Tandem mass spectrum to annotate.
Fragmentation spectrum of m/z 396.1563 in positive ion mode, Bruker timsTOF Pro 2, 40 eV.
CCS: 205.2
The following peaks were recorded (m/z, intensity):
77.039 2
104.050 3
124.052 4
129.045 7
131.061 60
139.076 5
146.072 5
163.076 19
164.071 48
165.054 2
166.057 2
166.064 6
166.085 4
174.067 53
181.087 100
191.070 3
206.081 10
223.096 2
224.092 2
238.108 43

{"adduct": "[M+H]+", "formula": "C21H21N3O5", "smiles": "O=C(NC(CC(=O)OC)c1ccc(OC)c(OC)c1)c1cnc2ccccc2n1"}
